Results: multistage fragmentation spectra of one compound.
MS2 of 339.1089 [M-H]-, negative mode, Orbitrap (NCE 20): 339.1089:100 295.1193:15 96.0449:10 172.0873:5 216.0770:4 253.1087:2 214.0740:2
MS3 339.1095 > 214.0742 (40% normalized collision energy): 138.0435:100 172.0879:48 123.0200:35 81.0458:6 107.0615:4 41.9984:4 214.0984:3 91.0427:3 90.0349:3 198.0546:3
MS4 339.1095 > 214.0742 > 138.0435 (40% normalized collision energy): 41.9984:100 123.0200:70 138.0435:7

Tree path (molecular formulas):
C17H15N4O4- -(C5H5N2O2)-> C12H10N2O2- -(C6H4)-> C6H6N2O2-
1. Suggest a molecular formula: C17H16N4O4
2. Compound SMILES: Cc1onc(C)c1C(=O)Nc1cccc(-n2ncc(C(=O)O)c2C)c1
